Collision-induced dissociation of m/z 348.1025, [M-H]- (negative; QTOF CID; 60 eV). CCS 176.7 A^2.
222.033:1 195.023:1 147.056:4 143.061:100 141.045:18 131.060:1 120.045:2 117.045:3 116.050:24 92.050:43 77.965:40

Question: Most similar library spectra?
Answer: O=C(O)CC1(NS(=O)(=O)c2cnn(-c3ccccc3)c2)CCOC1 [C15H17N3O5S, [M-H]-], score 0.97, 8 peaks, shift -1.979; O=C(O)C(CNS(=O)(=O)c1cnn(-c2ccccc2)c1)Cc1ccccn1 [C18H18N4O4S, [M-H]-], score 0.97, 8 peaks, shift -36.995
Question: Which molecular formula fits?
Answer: C16H19N3O4S
Question: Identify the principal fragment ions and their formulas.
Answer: 143.061 C9H7N2-, 141.045 C9H5N2-, 77.965 NO2S-
Question: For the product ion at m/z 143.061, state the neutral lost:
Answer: C7H11NO4S
Question: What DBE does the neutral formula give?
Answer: 9
Question: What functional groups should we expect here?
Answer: carboxylic acid, sulfonamide, benzene ring, pyrazole
Question: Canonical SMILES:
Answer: CC1(C(=O)O)CCCC1NS(=O)(=O)c1cnn(-c2ccccc2)c1
